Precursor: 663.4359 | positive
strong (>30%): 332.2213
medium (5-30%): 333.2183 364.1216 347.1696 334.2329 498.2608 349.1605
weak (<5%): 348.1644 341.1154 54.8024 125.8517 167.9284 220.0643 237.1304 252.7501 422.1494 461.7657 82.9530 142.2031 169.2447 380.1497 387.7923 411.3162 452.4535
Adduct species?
[2M+H]+
Monoisotopic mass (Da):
331.2147
Chemical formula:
C20H29NO3
Formula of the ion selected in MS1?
C40H59N2O6+
Main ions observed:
332.2213 C20H30NO3+
Ring/double-bond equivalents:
7
MS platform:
Bruker timsTOF Pro 2
Energy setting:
20 eV
CCS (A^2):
266.4
